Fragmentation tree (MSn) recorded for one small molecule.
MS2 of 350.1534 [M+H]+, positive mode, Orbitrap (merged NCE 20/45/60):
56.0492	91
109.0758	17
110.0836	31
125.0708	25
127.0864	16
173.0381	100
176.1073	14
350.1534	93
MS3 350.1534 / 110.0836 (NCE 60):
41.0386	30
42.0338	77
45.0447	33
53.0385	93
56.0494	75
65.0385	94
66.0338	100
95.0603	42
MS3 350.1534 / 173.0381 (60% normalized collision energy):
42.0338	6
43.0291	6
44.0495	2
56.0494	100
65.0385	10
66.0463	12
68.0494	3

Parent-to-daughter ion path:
C17H24N3O3S+, minus C11H14NO3S gives C6H10N2+
C17H24N3O3S+, minus C11H15NO gives C6H9N2O2S+
Q: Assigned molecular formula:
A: C17H23N3O3S
Q: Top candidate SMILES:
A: Cc1nn(C)c(C)c1S(=O)(=O)N1CCC(c2ccc(O)cc2)CC1
